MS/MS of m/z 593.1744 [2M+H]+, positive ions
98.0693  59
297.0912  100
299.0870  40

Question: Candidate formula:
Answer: C13H14ClFN4O
Question: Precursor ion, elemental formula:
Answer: C26H29Cl2F2N8O2+
Question: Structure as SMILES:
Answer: c1cc(Cl)c(F)cc1C(C)NC(=O)NCc1cc[nH]n1
Question: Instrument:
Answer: Bruker timsTOF Pro 2
Question: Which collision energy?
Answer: 20/40 eV combined
Question: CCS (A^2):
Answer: 205.1
